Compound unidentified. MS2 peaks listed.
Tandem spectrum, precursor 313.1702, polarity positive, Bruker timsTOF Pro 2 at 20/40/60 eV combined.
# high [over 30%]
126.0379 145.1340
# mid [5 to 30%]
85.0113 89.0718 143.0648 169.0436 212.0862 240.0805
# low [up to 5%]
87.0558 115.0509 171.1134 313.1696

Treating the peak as [M+H]+ leaves a neutral of 313.1702 - 1.0073 = 312.1629 Da.
Neutral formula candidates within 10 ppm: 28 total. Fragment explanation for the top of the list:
C14H24N4O2S +3.0 ppm, 100%
C10H24N4O7 -5.0 ppm, 71%
C16H22F2N2O2 -6.4 ppm, 78%
C11H22F2N4O4 +6.4 ppm, 95%
C9H22F2N8S -8.6 ppm, 85%
We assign C14H24N4O2S, which fits the MS/MS peaks best (+3.0 ppm; RDBE = 5).
Taking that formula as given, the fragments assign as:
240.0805 C10H14N3O2S+, loss of C4H11N
169.0436 C7H9N2OS+, loss of C7H16N2O
145.1340 C7H17N2O+, loss of C7H8N2OS
126.0379 C6H8NS+, loss of C8H17N3O2
89.0718 C3H9N2O+, loss of C11H16N2OS
Substructure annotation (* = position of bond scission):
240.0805 *C(=O)C(C)NC(=O)NC(C)c1csc(C)n1
169.0436 *C(=O)NC(C)c1csc(C)n1
145.1340 *NC(C)C(=O)NC(C)(C)C
126.0379 *C(C)c1csc(C)n1
The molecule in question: N-tert-butyl-2-({[1-(2-methyl-1,3-thiazol-4-yl)ethyl]carbamoyl}amino)propanamide (C14H24N4O2S), SMILES Cc1nc(C(C)NC(=O)NC(C)C(=O)NC(C)(C)C)cs1.
